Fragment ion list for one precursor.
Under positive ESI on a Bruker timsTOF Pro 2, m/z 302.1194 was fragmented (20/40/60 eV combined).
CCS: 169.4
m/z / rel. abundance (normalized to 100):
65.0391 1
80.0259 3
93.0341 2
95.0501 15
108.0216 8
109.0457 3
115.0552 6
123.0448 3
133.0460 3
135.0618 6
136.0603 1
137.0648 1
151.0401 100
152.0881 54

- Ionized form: [M+H]+
- MolecularFormula: C17H16FNO3
- Compound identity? N-[1-(3-fluorophenyl)cyclopropyl]-2-hydroxy-4-methoxybenzamide
- Output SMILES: c1(C2(NC(=O)c3ccc(OC)cc3O)CC2)cccc(F)c1
